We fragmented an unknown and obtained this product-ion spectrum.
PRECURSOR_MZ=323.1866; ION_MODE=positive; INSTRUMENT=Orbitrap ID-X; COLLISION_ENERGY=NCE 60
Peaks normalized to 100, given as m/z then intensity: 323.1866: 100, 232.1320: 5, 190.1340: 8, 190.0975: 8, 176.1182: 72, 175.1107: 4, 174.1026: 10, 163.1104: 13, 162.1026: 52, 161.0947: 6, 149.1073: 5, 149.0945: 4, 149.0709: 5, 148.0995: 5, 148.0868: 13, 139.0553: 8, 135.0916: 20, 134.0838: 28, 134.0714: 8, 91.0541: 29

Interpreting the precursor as [M+H]+ gives M = 323.1866 - 1.0073, i.e. 322.1793 Da.
Accurate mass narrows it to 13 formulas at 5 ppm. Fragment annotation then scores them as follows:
C19H22N4O -0.1 ppm, 97%
C9H20F2N10O +1.1 ppm, 73%
C16H23FN4O2 -3.7 ppm, 100%
C14H22F4N4 +3.9 ppm, 34%
C12H19FN10 +4.7 ppm, 92%
Equal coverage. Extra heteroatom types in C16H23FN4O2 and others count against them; C19H22N4O stands (-0.1 ppm, RDBE 11).
The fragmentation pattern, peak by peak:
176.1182 C10H14N3+, loss of C9H9NO
163.1104 C9H13N3+, loss of C10H10NO
162.1026 C9H12N3+, loss of C10H11NO
148.0868 C8H10N3+, loss of C11H13NO
135.0916 C8H11N2+, loss of C11H12N2O
134.0838 C8H10N2+, loss of C11H13N2O
91.0541 C7H7+, loss of C12H16N4O; benzyl/tropylium
Possible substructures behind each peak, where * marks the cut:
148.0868 *N(*)c1ncnc2c1CCCC2
135.0916 *c1ncnc2c1CCCC2
134.0838 *c1ncnc2c1CCCC2
91.0541 *Cc1ccccc1
Formula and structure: C19H22N4O; O=C1CN(c2ncnc3c2CCCC3)CCN1Cc1ccccc1
